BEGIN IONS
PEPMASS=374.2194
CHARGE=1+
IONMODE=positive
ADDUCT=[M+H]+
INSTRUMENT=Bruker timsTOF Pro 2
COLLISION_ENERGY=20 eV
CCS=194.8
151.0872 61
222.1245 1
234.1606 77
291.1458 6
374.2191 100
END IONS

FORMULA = C19H27N5O3
SMILES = CC(C)c1cc(C(=O)N2CCCCC2c2nnc(C3CCCO3)o2)n(C)n1
